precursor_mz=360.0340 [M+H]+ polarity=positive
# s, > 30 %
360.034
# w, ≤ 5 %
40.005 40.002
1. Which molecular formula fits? C16H14BrN3O2
2. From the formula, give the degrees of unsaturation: 11
3. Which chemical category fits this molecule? Organoheterocyclic compounds > Diazanaphthalenes > Benzodiazines
4. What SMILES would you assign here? COc1cc2ncnc(Nc3cccc(Br)c3)c2cc1OC
5. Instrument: Orbitrap ID-X
6. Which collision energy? NCE 20
